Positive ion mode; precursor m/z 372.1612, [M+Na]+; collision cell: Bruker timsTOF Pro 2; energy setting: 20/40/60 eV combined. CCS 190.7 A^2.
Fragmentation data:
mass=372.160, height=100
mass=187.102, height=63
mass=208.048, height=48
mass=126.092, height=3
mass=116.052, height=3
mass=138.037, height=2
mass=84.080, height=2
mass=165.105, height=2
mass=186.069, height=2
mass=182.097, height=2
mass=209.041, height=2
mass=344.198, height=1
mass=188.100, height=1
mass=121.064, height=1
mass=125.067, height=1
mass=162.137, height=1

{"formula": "C17H21F2N5O", "smiles": "O=C(Nc1ccn(-c2ccccc2)n1)NC1CCN(CC(F)F)CC1", "name": "1-[1-(2,2-difluoroethyl)piperidin-4-yl]-3-(1-phenyl-1H-pyrazol-3-yl)urea"}
